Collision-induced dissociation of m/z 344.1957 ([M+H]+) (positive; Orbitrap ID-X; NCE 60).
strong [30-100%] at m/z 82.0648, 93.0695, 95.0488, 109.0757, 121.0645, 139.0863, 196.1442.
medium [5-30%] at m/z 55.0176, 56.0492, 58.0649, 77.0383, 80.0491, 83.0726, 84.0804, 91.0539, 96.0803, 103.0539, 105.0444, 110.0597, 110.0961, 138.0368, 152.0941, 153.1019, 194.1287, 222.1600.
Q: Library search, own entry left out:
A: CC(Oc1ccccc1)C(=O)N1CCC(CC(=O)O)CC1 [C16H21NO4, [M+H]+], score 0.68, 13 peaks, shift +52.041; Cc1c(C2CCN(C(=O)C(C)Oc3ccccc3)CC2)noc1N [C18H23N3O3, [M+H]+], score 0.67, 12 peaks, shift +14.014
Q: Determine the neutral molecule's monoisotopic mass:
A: 343.1896
Q: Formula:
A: C19H25N3O3
Q: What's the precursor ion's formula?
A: C19H26N3O3+
Q: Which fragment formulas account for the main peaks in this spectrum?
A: 196.1442 C10H18N3O+; 153.1019 C8H13N2O+; 139.0863 C7H11N2O+; 121.0645 C8H9O+; 109.0757 C6H9N2+; 95.0488 C6H7O+; 93.0695 C7H9+; 82.0648 C5H8N+
Q: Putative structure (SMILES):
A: CC(Oc1ccccc1)C(=O)N1CCC(c2nnc(C(C)C)o2)CC1
